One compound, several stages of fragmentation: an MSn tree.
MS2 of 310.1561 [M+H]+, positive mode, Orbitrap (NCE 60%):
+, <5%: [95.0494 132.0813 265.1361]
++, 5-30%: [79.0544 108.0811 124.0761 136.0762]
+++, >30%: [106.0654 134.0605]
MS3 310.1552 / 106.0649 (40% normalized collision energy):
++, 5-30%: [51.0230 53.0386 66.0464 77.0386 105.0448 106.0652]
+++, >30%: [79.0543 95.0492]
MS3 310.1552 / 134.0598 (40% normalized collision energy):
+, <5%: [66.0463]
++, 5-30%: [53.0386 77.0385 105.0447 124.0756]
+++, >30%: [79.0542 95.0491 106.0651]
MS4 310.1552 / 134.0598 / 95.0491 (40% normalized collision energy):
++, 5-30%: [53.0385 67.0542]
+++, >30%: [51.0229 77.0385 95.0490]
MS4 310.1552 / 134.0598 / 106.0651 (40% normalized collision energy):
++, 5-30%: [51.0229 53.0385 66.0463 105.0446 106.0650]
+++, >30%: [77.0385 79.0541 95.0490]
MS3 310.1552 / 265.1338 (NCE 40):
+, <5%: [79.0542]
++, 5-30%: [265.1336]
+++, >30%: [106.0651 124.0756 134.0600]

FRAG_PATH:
C18H20N3O2+, minus C11H12N2O2 gives C7H8N+
C18H20N3O2+, minus C10H12N2O gives C8H8NO+, minus C2HN gives C6H7O+
C18H20N3O2+, minus C10H12N2O gives C8H8NO+, minus CO gives C7H8N+
C18H20N3O2+, minus CH3NO gives C17H17N2O+
- Assigned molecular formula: C18H19N3O2
- SMILES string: Cc1ccc(C(=O)N2Cc3ccccc3CC2C(N)=O)c(C)n1
